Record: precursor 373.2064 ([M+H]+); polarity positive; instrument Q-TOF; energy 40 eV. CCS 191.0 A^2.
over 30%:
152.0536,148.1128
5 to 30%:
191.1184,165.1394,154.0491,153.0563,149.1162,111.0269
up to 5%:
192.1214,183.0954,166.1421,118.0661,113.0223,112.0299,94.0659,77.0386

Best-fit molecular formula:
C20H28N4OS
SMILES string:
C(C)(C)C(NC(=O)N(C)C1CCCc2nc(C)sc21)c1ncccc1C
